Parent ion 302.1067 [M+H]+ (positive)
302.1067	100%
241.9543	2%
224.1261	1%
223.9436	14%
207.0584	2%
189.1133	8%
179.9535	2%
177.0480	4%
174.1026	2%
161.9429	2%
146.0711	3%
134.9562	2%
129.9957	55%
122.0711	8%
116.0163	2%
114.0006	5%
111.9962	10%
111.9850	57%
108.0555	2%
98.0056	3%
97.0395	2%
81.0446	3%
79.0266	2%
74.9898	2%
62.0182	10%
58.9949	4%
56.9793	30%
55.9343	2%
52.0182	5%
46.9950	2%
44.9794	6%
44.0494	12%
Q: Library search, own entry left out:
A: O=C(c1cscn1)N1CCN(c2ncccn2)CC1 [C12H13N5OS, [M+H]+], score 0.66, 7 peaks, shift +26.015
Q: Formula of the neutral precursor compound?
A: C14H15N5OS
Q: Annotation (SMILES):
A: c1(C(=O)N2CC3CN(c4cnccn4)CC3C2)cscn1
Q: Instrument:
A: Orbitrap ID-X, MSn scans merged into one pseudo-MS2
Q: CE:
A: merged NCE 20/40/45/60
